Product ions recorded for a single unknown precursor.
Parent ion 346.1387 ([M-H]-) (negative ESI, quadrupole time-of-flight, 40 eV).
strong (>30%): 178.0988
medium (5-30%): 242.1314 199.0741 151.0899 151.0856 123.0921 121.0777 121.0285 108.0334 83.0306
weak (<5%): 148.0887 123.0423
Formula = C15H20F3N3O3
Smiles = CC(C)Cn1cc(C(=O)N2CC(C(=O)O)CC(C(F)(F)F)C2)cn1
